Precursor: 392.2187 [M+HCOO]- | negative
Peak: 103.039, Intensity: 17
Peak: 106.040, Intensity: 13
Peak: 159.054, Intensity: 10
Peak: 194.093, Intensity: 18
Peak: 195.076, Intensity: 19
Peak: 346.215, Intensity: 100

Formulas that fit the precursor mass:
C19H29N3O3 (-1.1 ppm), C13H30N7O2P (+1.8 ppm), C12H29N9OS (-3.1 ppm); 18 CHNOPSFCl formulas within 10 ppm
Molecular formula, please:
C19H29N3O3
Interpreted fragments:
346.215 C19H28N3O3-; 194.093 C9H12N3O2-
Identify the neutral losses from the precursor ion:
CH2O2 (formic acid from the adduct) to 346.215
Rings/DBs:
7
Functional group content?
amide, methoxy, tertiary amine, benzene ring, piperidine
Elucidated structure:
COc1ccc(CC(=O)NC2CCN(CC(=O)NC(C)C)CC2)cc1
Name:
2-{4-[2-(4-methoxyphenyl)acetamido]piperidin-1-yl}-N-(propan-2-yl)acetamide
Instrument:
Bruker timsTOF Pro 2
Collision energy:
stepped 20/40/60 eV
Collision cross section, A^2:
202.2
